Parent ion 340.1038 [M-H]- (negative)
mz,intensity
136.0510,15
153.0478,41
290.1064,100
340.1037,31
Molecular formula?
C16H18ClF2N3O
Major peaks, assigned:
290.1064 C15H17ClN3O-; 153.0478 C9H10Cl-; 136.0510 C6H6N3O-
Present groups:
amide, benzene ring, imidazole, aryl chloride
Name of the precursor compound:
2-(3-chlorophenyl)-N-{2-[1-(difluoromethyl)-1H-imidazol-2-yl]ethyl}-2-methylpropanamide
Predicted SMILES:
CC(C)(C(=O)NCCc1nccn1C(F)F)c1cccc(Cl)c1
Instrument:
Bruker timsTOF Pro 2
Collision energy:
stepped 20/40 eV
CCS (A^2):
178.1
